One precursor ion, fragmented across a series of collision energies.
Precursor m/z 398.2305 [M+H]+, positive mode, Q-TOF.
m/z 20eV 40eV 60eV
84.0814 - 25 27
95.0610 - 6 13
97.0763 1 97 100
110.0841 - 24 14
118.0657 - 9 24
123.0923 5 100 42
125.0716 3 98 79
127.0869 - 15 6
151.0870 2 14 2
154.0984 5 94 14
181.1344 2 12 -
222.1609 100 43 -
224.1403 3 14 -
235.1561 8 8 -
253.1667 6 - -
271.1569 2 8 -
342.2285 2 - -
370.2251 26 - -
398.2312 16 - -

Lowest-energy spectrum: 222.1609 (C12H20N3O+) on top. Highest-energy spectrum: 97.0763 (C5H9N2+) on top.
{"formula": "C20H27N7O2", "smiles": "Cc1ccc(-c2nnn(CC(=O)N3CCN(CC(=O)N4CCCC4)CC3)n2)cc1"}
